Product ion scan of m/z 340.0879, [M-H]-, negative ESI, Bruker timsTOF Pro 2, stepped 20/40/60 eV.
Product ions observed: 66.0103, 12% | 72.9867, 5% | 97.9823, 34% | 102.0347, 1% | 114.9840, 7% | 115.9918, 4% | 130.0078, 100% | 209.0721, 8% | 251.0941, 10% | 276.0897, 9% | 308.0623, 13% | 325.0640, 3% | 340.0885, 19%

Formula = C16H15N5O2S
Groups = methoxy; urea; benzene ring; pyridine
Smiles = COc1nnc(NC(=O)NC(c2ccccc2)c2ccncc2)s1
